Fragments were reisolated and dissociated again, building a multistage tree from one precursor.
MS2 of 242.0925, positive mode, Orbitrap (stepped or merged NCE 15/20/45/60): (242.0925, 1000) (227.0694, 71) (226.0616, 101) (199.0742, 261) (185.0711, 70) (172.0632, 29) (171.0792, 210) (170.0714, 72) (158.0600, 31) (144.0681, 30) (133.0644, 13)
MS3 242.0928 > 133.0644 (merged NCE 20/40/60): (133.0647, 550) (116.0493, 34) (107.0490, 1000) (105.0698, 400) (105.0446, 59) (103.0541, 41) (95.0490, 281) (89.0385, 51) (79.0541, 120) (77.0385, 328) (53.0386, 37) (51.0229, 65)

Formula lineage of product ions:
C13H12N3O2+ -(C4H3N3O)-> C9H9O+
- Give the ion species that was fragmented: [M+H]+
- Molecular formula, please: C13H11N3O2
- Classification: Indolines
- Structure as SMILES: c1(OC)ccc2c(c1)C(=Cc1cnc[nH]1)C(=O)N2
